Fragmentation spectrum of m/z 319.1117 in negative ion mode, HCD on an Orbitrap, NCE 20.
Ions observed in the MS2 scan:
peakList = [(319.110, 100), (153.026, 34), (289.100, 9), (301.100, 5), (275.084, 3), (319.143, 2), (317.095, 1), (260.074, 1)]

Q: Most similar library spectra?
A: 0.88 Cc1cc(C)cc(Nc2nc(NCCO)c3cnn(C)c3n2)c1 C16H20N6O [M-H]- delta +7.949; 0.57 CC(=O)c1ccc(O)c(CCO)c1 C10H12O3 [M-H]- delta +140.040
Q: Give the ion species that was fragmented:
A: [M-H]-
Q: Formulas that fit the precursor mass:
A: C14H22FO5P (+0.3 ppm), C12H24F3O2PS (+1.0 ppm), C14H14F2N6O (-2.3 ppm), C12H23ClF2O5 (-3.8 ppm); 30 CHNOPSFCl formulas within 5 ppm
Q: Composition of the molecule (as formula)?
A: C14H14F2N6O
Q: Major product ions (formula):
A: 301.100 C14H11F2N6-; 289.100 C13H11F2N6-
Q: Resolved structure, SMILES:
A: Cn1ncc2c(NCCO)nc(Nc3ccc(F)c(F)c3)nc21
